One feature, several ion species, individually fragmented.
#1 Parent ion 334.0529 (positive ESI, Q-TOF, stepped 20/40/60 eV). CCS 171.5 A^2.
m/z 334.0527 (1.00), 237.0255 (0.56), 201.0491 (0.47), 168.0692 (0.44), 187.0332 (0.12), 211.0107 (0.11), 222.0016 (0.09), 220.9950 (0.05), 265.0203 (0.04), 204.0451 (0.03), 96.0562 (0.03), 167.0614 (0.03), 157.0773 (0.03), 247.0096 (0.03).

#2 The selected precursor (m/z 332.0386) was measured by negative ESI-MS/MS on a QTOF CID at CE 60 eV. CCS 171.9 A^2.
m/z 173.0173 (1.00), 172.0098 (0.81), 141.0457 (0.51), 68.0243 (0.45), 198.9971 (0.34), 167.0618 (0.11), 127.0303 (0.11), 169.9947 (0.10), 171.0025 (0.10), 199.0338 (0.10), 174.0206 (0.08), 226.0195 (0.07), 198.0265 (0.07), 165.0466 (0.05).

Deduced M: 333.0456 from 334.0529 as [M+H]+; 333.0459 from 332.0386 as [M-H]-.
Question: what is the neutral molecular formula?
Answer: C14H12ClN5OS
Question: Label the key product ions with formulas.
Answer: from the [M-H]- precursor, 198.9971 C10H3N2OS-; 173.0173 C9H5N2S-; 172.0098 C9H4N2S-; 127.0303 C8H3N2-; 68.0243 C2H2N3-
Question: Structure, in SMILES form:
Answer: CC(C(=O)Nc1cccnc1-c1ccc(Cl)s1)n1cncn1
